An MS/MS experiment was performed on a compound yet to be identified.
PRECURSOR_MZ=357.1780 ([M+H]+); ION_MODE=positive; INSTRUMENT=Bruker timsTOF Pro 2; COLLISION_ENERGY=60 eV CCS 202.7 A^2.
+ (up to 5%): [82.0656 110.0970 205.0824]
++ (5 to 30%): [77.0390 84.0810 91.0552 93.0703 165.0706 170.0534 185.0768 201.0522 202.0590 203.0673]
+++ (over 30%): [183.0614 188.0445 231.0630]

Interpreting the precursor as [M+H]+ gives M = 357.1780 - 1.0073, i.e. 356.1707 Da.
55 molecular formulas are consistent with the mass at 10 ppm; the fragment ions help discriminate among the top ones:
C16H28N4OS2 +0.8 ppm, 94%
C21H22F2N2O +2.0 ppm, 100%
C15H24N4O6 +3.2 ppm, 94%
Result: C21H22F2N2O explains the most MS/MS signal at +2.0 ppm, RDBE 11.
Fragment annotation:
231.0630 C14H9F2O+, loss of C7H14N2
203.0673 C13H9F2+, loss of C8H14N2O
201.0522 C13H7F2+, loss of C8H16N2O
188.0445 C12H6F2+, loss of C9H17N2O
77.0390 C6H5+, loss of C15H18F2N2O; phenyl
Fragment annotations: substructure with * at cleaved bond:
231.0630 *C(=O)c1ccc(-c2ccc(F)cc2C)c(F)c1
203.0673 *c1ccc(-c2ccc(F)cc2C)c(F)c1
201.0522 *c1ccc(-c2ccc(F)cc2C)c(F)c1
188.0445 *c1ccc(-c2ccc(F)cc2*)c(F)c1
Thus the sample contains N-{8-azabicyclo[3.2.1]octan-3-yl}-2,4'-difluoro-2'-methyl-[1,1'-biphenyl]-4-carboxamide (C21H22F2N2O), drawn as Cc1cc(F)ccc1-c1ccc(C(=O)NC2CC3CCC(C2)N3)cc1F.
